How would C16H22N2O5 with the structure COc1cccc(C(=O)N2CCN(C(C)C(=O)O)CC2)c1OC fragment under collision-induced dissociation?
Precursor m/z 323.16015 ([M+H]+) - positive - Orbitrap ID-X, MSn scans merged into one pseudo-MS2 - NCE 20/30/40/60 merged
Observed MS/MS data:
**above 30% of base peak** 165.05462, 121.02838, 122.03616, 65.03854
**5-30%** 50.01510, 77.03852, 95.04908, 92.02562, 66.04637, 51.02291, 76.03073, 150.03112, 94.04126, 107.01273
**below 5%** 111.04405, 93.03349, 79.05418, 63.02287, 104.02562, 105.04466
